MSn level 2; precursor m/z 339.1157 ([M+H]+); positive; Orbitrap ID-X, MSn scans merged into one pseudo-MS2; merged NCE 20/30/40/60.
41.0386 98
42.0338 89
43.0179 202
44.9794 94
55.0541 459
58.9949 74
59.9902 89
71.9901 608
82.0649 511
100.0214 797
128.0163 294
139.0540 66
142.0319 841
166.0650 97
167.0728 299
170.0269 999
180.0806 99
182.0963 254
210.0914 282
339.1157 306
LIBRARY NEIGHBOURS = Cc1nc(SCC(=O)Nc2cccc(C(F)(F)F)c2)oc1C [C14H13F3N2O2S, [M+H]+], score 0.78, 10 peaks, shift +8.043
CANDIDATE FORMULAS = C16H22ClF3S (+0.4 ppm), C19H18N2O2S (-1.4 ppm), C12H21ClFN4O2P (+2.8 ppm); 40 CHNOPSFCl formulas within 5 ppm
FORMULA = C19H18N2O2S
SMILES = C(Sc1nc(C)c(C)o1)C(=O)N(c1ccccc1)c1ccccc1
